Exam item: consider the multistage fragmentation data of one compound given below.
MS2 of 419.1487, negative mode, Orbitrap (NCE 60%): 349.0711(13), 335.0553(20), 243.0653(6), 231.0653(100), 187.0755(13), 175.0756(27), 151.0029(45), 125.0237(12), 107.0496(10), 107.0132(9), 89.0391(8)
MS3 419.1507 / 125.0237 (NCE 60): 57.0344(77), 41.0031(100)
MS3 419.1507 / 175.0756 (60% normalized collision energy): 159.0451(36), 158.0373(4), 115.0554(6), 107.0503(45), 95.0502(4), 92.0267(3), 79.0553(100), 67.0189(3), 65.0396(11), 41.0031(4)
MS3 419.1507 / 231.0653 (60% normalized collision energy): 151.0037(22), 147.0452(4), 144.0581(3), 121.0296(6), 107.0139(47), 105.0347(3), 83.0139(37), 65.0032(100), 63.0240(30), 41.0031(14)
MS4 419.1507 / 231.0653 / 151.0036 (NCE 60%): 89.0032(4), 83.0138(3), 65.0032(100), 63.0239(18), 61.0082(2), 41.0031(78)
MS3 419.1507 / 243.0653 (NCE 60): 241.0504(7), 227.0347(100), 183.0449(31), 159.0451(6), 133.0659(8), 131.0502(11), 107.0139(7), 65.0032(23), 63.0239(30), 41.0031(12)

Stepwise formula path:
C25H23O6-, minus C14H12O4 gives C11H11O2-
C25H23O6-, minus C12H12O2 gives C13H11O4-
C25H23O6-, minus C11H12O2 gives C14H11O4-
adduct: [M-H]-
formula: C25H24O6
class: Flavonoids
np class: Shikimates and Phenylpropanoids / Flavonoids / Flavones
smiles: CC(C)=CCc1c(-c2ccc(O)c3c2OC(C)(C)C=C3)oc2cc(O)cc(O)c2c1=O
name: Kuwanon A
